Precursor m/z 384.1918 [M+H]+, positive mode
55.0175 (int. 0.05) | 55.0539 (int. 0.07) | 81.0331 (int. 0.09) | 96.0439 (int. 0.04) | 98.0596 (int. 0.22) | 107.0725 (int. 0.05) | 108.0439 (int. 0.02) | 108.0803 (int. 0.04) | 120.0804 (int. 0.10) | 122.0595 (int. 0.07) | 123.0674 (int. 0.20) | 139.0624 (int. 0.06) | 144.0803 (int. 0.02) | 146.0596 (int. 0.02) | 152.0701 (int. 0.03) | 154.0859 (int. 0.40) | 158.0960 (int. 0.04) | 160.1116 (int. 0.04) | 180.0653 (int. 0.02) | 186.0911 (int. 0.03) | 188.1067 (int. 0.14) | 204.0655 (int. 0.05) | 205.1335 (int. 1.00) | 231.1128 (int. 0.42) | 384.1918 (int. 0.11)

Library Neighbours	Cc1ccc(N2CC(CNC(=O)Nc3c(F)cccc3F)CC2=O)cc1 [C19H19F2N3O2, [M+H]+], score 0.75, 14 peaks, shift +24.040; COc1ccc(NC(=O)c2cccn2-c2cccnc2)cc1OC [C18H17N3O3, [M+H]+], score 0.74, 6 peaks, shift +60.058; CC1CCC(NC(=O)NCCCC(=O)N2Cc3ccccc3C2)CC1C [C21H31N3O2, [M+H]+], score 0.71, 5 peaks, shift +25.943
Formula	C21H25N3O4
Precursor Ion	C21H26N3O4+
Fragments	231.1128 C13H15N2O2+, 205.1335 C12H17N2O+, 188.1067 C12H14NO+, 154.0859 C8H12NO2+, 123.0674 C7H9NO+, 120.0804 C8H10N+, 98.0596 C5H8NO+, 81.0331 C5H5O+
Rdbe	11
Smiles	COc1ccc(NC(=O)NCC2CC(=O)N(c3ccc(C)cc3)C2)cc1OC
Instrument	Orbitrap ID-X
Collision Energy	NCE 20/30/60 merged
